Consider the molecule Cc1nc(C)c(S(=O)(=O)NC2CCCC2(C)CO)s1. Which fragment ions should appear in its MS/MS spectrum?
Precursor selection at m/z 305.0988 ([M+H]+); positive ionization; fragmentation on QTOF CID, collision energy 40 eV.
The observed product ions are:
**big peaks (over 30%)** 193.011 [C5H9N2O2S2+]
**mid-size peaks (5 to 30%)** 113.030 [C5H7NS+],112.022 [C5H6NS+]
**small peaks (up to 5%)** 70.995,114.037 [C5H8NS+],175.984 [C5H6NO2S2+],95.086 [C7H11+]
CCS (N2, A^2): 167.5
